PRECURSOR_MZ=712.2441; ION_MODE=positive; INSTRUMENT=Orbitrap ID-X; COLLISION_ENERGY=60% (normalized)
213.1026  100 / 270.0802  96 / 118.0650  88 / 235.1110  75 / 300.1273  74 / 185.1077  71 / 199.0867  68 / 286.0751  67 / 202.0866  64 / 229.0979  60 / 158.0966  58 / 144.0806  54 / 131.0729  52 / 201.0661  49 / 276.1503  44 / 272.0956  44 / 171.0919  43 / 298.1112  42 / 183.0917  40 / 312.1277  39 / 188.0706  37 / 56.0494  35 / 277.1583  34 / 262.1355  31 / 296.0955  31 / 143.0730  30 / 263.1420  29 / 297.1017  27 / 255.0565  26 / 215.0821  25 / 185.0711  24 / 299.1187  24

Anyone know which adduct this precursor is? [M+H]+
Calc. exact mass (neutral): 711.2379
What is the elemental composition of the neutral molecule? C39H39Cl2N5O4
Ontology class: Organoheterocyclic compounds > Indoles and derivatives > Indolecarboxylic acids and derivatives
Suggested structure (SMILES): Cc1cc(OCCCc2c3n(c4c(-c5c(C)nn(C)c5C)c(Cl)ccc24)C(C)CN(c2cn(C)c4ccc(C(=O)O)cc24)C3=O)cc(C)c1Cl
